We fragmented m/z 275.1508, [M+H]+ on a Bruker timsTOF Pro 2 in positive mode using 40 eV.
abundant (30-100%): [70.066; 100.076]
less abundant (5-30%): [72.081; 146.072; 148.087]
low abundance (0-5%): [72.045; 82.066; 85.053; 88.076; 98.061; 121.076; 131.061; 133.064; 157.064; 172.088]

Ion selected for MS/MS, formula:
C14H19N4O2+
Structurally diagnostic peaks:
100.076 = methylene-morpholinium
What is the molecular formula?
C14H18N4O2
Functional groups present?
amide; tertiary amine; benzene ring; morpholine; pyrazole
What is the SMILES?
Cc1cc2[nH]ncc2cc1NC(=O)C1CN(C)CCO1
